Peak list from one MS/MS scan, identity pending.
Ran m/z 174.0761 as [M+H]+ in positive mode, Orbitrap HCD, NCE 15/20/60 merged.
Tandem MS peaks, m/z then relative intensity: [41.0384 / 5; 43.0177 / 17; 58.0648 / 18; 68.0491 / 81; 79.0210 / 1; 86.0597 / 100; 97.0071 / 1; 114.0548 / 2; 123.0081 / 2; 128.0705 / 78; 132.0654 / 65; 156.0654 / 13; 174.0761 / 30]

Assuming [M+H]+, subtracting the adduct gives 174.0761 - 1.0073 = 173.0688 Da for the neutral.
If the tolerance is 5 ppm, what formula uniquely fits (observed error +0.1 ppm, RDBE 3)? C7H11NO4
Assigned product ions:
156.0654 C7H10NO3+, loss of water (H2O)
132.0654 C5H10NO3+, loss of ketene (C2H2O)
128.0705 C6H10NO2+, loss of formic acid (or H2O + CO) (CH2O2)
86.0597 C4H8NO+, loss of C3H4O3
68.0491 C4H6N+, loss of C3H6O4
58.0648 C3H8N+, loss of C4H4O4
43.0177 C2H3O+, loss of C5H9NO3
41.0384 C3H5+, loss of C4H7NO4
Interpreted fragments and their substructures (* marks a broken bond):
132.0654 *N1CC(O)CC1C(=O)O
128.0705 *C1CC(O)CN1C(C)=O
86.0597 *C1CC(O)CN1*
Is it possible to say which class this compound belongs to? Carboxylic acids and derivatives / Amino acids, peptides, and analogues
The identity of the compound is CC(=O)N1CC(O)CC1C(=O)O, formula C7H11NO4.
Stereochemistry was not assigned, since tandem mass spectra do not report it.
